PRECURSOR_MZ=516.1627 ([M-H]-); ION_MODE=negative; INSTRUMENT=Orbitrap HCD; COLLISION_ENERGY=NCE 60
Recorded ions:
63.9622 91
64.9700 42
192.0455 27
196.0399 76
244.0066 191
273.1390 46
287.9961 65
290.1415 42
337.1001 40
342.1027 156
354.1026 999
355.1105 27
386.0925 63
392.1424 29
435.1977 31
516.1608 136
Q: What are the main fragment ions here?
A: 337.1001 C19H17N2O2S-, 64.9700 HO2S-, 63.9622 O2S-
Q: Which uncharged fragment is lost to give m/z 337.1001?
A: C6H13NO3S
Q: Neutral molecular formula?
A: C25H31N3O5S2
Q: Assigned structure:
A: N(C1CCCCC1)S(=O)(=O)c1ccc2c(c1)C(=NO)c1cc(S(=O)(=O)NC3CCCCC3)ccc1-2
Q: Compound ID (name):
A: FIN56
